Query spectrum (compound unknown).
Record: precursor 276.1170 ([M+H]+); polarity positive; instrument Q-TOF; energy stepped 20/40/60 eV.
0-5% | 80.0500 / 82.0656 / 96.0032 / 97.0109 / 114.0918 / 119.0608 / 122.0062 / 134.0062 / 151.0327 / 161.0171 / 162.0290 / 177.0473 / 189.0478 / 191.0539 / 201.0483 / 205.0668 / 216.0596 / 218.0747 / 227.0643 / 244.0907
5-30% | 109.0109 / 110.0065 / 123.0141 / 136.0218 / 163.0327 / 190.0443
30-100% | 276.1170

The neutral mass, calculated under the [M+H]+ assumption, is 276.1170 - 1.0073 = 275.1097 Da.
Got 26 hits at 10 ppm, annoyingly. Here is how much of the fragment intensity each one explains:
C14H17N3OS +1.8 ppm, 89%
C11H18FN3O2S -2.4 ppm, 58%
C12H22NO2PS -4.2 ppm, 54%
C13H22ClNOS -4.9 ppm, 42%
C7H14FN9S +7.4 ppm, 84%
The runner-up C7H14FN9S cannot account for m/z 244.0907, which C14H17N3OS explains as C13H14N3S+.
The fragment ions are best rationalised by C14H17N3OS (delta +1.8 ppm, RDBE 8).
Reading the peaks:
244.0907 C13H14N3S+, loss of methanol (CH4O)
190.0443 C9H8N3S+, loss of C5H10O
163.0327 C8H7N2S+, loss of C6H11NO
82.0656 C5H8N+, loss of C9H10N2OS
Substructures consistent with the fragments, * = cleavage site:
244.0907 *C1CCN(c2cncc(-c3cccs3)n2)CC1
163.0327 *c1cncc(-c2cccs2)n1
82.0656 *C1CCN(*)CC1
The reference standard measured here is 2-(4-methoxypiperidin-1-yl)-6-(thiophen-2-yl)pyrazine, C14H17N3OS, COC1CCN(c2cncc(-c3cccs3)n2)CC1.
